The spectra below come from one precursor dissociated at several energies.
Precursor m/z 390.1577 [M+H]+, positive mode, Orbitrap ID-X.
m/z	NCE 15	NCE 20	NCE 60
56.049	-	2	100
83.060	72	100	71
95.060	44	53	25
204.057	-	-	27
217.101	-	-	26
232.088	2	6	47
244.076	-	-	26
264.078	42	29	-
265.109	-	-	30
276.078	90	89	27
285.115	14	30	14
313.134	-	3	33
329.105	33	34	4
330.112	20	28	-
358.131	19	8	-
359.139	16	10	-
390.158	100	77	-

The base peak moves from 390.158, C18H21FN5O4+, at the lowest energy to 56.049, C3H6N+, at the highest.
{"fragments": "359.139 C17H18FN5O3+, 358.131 C17H17FN5O3+, 329.105 C16H14FN4O3+, 285.115 C15H14FN4O+, 276.078 C13H11FN3O3+, 265.109 C15H13N4O+, 264.078 C12H11FN3O3+, 232.088 C12H11FN3O+", "formula": "C18H20FN5O4", "smiles": "CON=C1CN(c2nc3c(cc2F)c(=O)c(C(=O)O)cn3C2CC2)CC1CN", "name": "Gemifloxacin"}
